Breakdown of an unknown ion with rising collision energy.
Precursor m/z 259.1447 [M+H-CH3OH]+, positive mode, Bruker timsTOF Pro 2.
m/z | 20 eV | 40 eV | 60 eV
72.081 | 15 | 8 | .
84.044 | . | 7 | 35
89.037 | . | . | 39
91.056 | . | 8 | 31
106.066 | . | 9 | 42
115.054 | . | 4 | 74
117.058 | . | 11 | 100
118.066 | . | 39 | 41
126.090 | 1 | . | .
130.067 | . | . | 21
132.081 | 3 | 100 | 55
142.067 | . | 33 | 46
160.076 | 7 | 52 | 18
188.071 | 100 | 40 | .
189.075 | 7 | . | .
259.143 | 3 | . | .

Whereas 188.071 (C11H10NO2+) is the most intense fragment under gentle conditions, 117.058 (C8H7N+) prevails under harsh ones.
Formula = C16H22N2O3
Smiles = COCc1ccccc1NC(=O)C1CC(=O)N(C(C)C)C1
